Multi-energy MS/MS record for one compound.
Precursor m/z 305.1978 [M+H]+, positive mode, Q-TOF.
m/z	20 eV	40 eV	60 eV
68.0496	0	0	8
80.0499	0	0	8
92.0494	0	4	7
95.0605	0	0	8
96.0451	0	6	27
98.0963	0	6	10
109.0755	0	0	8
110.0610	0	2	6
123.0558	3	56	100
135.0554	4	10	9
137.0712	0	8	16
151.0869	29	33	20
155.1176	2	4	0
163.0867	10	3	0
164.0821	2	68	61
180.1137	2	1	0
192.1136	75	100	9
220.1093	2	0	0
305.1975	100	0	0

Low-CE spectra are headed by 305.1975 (C16H25N4O2+); high-CE spectra are headed by 123.0558 (C6H7N2O+).
Question: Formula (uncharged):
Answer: C16H24N4O2
Question: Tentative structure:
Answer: CCOc1ncnc2c1CN(CC(=O)NC1CCCC1)CC2
